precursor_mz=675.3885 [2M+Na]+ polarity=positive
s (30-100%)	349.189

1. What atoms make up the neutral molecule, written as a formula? C20H26N2O2
2. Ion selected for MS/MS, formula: C40H52N4NaO4+
3. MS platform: Bruker timsTOF Pro 2
4. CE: 20 eV
5. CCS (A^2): 253.8
